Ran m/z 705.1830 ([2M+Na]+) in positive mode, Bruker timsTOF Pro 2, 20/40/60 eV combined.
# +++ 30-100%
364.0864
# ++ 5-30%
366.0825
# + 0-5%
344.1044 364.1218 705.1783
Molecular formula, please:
C15H20ClN3O2S
